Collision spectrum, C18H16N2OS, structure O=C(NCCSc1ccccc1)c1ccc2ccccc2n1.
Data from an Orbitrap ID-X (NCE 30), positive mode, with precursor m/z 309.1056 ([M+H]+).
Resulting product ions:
137.042 | 100 [C8H9S+]
199.087 | 19 [C12H11N2O+]
135.026 | 16 [C8H7S+]
109.010 | 7 [C6H5S+]
146.060 | 5
309.106 | 2 [C18H17N2OS+]
